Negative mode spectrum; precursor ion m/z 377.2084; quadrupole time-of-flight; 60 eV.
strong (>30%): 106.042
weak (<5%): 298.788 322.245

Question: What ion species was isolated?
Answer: [M+HCOO]-
Question: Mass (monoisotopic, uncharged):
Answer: 332.2100
Question: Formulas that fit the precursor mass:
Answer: C19H28N2O3 (+0.6 ppm), C18H33ClO3 (-4.9 ppm), C16H32N2O3S (-9.5 ppm); 17 CHNOPSFCl formulas within 10 ppm
Question: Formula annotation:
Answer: C19H28N2O3
Question: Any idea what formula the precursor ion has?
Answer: C20H29N2O5-
Question: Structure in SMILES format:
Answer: CN(C(=O)CN(Cc1cccc(O)c1)C1CCC(O)CC1)C1CC1
